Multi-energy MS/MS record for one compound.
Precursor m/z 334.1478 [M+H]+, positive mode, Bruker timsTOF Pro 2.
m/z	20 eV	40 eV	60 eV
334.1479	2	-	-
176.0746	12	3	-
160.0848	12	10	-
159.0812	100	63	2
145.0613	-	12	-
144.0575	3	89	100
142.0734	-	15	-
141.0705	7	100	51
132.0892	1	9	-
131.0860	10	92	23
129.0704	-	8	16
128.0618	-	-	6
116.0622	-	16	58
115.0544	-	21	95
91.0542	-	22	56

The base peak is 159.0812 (C11H11O+) when the collision energy is low and 144.0575 (C10H8O+) when it is high.
- Label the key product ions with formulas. 176.0746 C7H14NO2S+, 159.0812 C11H11O+, 144.0575 C10H8O+, 141.0705 C11H9+, 131.0860 C10H11+, 129.0704 C10H9+, 116.0622 C9H8+, 115.0544 C9H7+
- What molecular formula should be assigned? C18H23NO3S
- SMILES: C=CCN(C(=O)C1CC1c1cccc(C)c1)C1CCS(=O)(=O)C1
- Name: N-(1,1-dioxo-1lambda6-thiolan-3-yl)-2-(3-methylphenyl)-N-(prop-2-en-1-yl)cyclopropane-1-carboxamide
